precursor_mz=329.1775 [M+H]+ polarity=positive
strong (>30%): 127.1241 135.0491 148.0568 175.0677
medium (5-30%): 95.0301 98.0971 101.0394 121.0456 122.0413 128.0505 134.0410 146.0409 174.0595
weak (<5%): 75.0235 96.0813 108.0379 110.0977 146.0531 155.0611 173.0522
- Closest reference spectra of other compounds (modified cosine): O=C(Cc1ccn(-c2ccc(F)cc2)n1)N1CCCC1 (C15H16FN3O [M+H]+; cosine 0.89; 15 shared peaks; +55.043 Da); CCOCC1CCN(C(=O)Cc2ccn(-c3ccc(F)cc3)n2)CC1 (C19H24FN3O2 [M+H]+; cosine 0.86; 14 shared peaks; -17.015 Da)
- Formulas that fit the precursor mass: C18H21FN4O (+0.9 ppm), C10H25FN6O3S (+2.9 ppm), C12H26ClFN4O3 (+7.5 ppm); 40 CHNOPSFCl formulas within 10 ppm
- Anyone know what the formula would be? C18H21FN4O
- Major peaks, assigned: 175.0677 C10H8FN2+; 174.0595 C10H7FN2+; 146.0409 C9H5FN+; 127.1241 C7H15N2+; 110.0977 C7H12N+; 98.0971 C6H12N+; 95.0301 C6H4F+
- Proposed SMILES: O=C(Cc1ccn(-c2ccc(F)cc2)n1)N1CCC2(CC1)CNC2
- Instrument: Bruker timsTOF Pro 2
- CE: 60 eV
- CCS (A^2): 183.7
